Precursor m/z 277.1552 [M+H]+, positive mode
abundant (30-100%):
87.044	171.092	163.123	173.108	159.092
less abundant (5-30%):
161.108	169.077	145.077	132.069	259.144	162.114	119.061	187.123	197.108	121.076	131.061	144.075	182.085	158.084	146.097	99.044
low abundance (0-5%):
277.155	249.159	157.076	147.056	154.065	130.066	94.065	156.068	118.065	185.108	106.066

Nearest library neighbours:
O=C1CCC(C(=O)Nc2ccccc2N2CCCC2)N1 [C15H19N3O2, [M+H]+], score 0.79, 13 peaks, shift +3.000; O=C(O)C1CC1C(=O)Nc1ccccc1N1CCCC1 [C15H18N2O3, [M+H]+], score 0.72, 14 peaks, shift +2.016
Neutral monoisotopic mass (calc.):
276.1474
Which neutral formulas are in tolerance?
C8H20N8OS (-0.6 ppm), C15H20N2O3 (+1.9 ppm), C12H21FN2O4 (-2.2 ppm), C13H22F2N2S (+2.7 ppm); 13 CHNOPSFCl formulas within 10 ppm
Neutral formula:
C15H20N2O3
What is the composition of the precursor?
C15H21N2O3+
Exercise: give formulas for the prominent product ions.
173.108 C11H13N2+, 171.092 C11H11N2+, 169.077 C11H9N2+, 163.123 C10H15N2+, 161.108 C10H13N2+, 159.092 C10H11N2+, 145.077 C9H9N2+, 87.044 C4H7O2+
What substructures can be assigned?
amide, aniline nitrogen, benzene ring, pyrrolidine
Substance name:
N-[2-(pyrrolidin-1-yl)phenyl]-1,4-dioxane-2-carboxamide
Molecular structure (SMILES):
O=C(Nc1ccccc1N1CCCC1)C1COCCO1
MS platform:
Bruker timsTOF Pro 2
CE:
40 eV
Collision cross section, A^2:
163.0
